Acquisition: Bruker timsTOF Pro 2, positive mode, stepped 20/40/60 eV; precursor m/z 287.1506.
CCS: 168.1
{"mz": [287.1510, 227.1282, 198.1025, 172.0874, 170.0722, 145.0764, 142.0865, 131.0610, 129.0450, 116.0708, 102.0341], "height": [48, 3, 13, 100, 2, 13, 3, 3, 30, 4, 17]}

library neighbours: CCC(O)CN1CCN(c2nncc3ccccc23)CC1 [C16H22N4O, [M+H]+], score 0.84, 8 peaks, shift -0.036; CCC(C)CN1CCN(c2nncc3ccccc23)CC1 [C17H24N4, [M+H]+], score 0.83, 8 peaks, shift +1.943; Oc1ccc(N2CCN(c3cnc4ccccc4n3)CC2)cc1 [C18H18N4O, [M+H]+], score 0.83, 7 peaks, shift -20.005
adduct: [M+H]+
neutral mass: 286.1430
formula: C15H18N4O2
precursor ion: C15H19N4O2+
fragments: 198.1025 C12H12N3+; 172.0874 C10H10N3+; 129.0450 C8H5N2+; 116.0708 C5H10NO2+
groups: ester; methoxy; tertiary amine; benzene ring; piperazine
smiles: COC(=O)CN1CCN(c2cnc3ccccc3n2)CC1
